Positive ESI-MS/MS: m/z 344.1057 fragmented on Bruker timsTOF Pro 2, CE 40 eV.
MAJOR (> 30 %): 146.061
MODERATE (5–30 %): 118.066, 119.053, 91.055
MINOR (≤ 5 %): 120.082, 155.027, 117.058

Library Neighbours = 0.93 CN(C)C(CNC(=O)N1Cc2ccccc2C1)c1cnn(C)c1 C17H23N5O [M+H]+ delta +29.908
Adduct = [M+H]+
Formula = C19H18ClNO3
Smiles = CC(CC(=O)N1Cc2ccccc2C1)(C(=O)O)c1ccc(Cl)cc1
